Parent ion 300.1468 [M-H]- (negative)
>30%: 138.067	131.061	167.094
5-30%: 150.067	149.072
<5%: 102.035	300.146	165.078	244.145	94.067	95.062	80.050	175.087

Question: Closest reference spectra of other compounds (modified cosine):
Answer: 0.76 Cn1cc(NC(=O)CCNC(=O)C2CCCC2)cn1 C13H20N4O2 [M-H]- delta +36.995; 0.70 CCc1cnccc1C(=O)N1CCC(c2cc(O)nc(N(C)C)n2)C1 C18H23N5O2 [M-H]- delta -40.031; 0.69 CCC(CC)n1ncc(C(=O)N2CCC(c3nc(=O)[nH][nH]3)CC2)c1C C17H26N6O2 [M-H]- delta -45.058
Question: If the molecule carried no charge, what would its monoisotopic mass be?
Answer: 301.1539
Question: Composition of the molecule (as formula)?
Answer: C15H19N5O2
Question: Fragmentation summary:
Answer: 167.094 C7H11N4O-; 150.067 C7H8N3O-; 149.072 C8H9N2O-; 138.067 C6H8N3O-; 131.061 C8H7N2-; 102.035 C7H4N-
Question: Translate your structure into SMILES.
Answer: CNc1ccccc1C(=O)N1CCCC(c2nc(=O)[nH][nH]2)C1
Question: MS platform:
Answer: Bruker timsTOF Pro 2
Question: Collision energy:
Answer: 40 eV
Question: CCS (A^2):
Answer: 169.7
